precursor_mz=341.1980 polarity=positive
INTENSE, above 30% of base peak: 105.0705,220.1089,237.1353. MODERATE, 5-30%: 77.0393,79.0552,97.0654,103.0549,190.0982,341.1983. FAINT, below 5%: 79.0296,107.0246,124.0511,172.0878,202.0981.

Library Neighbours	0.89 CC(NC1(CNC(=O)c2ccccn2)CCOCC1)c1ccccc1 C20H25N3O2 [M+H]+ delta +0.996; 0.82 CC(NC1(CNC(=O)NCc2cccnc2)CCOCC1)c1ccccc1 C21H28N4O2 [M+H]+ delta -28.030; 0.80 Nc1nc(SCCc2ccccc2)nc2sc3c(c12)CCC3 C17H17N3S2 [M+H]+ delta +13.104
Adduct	[M+H]+
Formula	C19H24N4O2
Smiles	CC(NC1(CNC(=O)c2cnccn2)CCOCC1)c1ccccc1
Instrument	Bruker timsTOF Pro 2
Collision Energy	stepped 20/40/60 eV
Ccs	180.9
